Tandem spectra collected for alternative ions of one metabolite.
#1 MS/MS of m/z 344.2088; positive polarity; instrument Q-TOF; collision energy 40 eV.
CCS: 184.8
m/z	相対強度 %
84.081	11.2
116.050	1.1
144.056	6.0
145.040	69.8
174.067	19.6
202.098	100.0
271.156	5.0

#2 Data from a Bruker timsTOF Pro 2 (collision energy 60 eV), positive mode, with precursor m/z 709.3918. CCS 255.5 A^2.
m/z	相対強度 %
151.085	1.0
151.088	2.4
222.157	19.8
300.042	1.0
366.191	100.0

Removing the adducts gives 343.2015 from 344.2088 as [M+H]+, 343.2013 from 709.3918 as [2M+Na]+.
- Which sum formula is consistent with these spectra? C18H25N5O2
- Which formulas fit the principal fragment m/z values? from the [M+H]+ precursor, 202.098 C11H12N3O+; 174.067 C9H8N3O+; 145.040 C8H5N2O+; 144.056 C8H6N3+; 84.081 C5H10N+
- SMILES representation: CN(C)C(=O)C1CCCN1CCCNC(=O)c1n[nH]c2ccccc12
- Exam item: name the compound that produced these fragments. N-{3-[2-(dimethylcarbamoyl)pyrrolidin-1-yl]propyl}-1H-indazole-3-carboxamide
